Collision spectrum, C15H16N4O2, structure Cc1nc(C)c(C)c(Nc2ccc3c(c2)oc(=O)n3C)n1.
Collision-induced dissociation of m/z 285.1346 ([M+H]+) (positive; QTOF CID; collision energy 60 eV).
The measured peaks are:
91.055; 60 / 92.050; 100 / 117.058; 32 / 118.065; 33 / 130.066; 22 / 148.040; 46 / 149.048; 54 / 175.051; 34
Ion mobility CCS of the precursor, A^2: 172.4
